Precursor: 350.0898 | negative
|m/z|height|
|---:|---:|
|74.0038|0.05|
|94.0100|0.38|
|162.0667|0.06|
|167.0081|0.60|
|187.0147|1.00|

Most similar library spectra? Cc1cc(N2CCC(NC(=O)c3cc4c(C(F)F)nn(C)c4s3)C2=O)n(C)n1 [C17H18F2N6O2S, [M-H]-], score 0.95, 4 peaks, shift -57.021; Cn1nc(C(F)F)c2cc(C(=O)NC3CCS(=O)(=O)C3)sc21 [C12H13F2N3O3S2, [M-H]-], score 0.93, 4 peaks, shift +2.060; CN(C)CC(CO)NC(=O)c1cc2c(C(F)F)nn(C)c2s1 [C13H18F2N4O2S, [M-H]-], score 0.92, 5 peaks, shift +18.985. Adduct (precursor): [M-H]-. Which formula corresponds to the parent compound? C15H15F2N5OS. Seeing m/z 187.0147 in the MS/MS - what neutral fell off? C8H9N3O. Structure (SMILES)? Cn1nc(C(F)F)c2cc(C(=O)NC3CCc4[nH]ncc4C3)sc21. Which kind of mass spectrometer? Bruker timsTOF Pro 2. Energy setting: 40 eV. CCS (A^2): 186.2.
